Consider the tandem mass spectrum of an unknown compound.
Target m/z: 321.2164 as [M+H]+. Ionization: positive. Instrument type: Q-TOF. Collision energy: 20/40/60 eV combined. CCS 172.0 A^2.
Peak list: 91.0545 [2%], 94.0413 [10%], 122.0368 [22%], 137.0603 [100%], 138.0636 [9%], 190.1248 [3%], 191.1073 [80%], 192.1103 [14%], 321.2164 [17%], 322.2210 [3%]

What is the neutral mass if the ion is [M+H]+? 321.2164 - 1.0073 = 320.2091 Da.
Q: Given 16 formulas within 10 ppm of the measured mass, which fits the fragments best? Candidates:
C13H29ClN6O 0.0 ppm, 85%
C12H29N6O2P +0.5 ppm, 14%
C11H25FN8O2 +2.1 ppm, 47%
C18H28N2O3 -2.7 ppm, 89%
C11H28N8OS -4.9 ppm, 80%
The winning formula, C18H28N2O3, shows a -2.7 ppm deviation and RDBE 6.
Peak-by-peak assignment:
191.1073 C12H15O2+, loss of C6H14N2O
137.0603 C8H9O2+, loss of C10H20N2O
122.0368 C7H6O2+, loss of C11H23N2O
94.0413 C6H6O+, loss of C12H23N2O2
Possible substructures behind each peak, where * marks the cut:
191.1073 *Cc1ccc(OC)c(OCC2CC2)c1
122.0368 *Oc1cc(*)ccc1OC
Identified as COc1ccc(CNCC2CN(C)CCO2)cc1OCC1CC1 (molecular formula C18H28N2O3).
